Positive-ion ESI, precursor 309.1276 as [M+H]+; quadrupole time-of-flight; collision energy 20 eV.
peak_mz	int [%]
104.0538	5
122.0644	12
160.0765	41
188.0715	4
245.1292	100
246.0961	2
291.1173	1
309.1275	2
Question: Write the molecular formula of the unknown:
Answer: C15H20N2O3S
Question: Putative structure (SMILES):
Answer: O=C(Cc1c[nH]c2ccc(OC)cc12)NC(C)CS(C)=O
